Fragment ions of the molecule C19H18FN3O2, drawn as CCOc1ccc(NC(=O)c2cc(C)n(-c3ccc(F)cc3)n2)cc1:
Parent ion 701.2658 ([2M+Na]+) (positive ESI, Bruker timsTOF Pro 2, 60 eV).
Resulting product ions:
173.109	6
199.087	6
203.062	11
362.127	100
